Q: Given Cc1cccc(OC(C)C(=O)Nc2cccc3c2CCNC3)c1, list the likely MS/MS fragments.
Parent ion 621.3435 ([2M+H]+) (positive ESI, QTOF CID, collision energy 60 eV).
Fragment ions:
(131.075 23)  (132.082 40)  (135.081 100)  (149.109 22)  (151.087 45)  (158.097 40)  (186.092 33)  (311.176 44)
Collision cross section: 263.4
